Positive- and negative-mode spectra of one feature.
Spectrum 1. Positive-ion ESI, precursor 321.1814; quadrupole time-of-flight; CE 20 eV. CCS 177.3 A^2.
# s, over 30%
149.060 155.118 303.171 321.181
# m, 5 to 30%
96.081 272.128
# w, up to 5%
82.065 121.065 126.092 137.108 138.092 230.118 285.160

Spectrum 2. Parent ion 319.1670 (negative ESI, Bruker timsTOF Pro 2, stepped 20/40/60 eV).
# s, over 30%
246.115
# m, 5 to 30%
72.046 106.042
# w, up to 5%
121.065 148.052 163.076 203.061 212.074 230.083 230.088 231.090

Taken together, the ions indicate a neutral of 320.1741 from 321.1814 as [M+H]+, 320.1743 from 319.1670 as [M-H]-.
{"formula": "C17H24N2O4", "fragments": "from the [M-H]- precursor, 246.115 C14H16NO3-, 106.042 C7H6O-, 72.046 C3H6NO-", "smiles": "C1CN(C(=O)c2ccc(C)c(OC)c2)CC(O)(CC(=O)NC)C1"}
